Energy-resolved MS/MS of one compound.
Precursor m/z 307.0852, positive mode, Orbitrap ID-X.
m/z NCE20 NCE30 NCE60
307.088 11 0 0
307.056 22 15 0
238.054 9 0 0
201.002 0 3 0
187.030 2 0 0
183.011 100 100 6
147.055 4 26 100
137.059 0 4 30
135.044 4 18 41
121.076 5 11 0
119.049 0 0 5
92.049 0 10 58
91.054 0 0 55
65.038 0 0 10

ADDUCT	[M+H]+
FRAGMENTS	183.011 C8H7O3S+; 91.054 C7H7+; 65.038 C5H5+
FORMULA	C13H14N4O3S
SMILES	C1C(n2nccn2)CN1S(=O)(=O)c1ccc2c(c1)CCO2
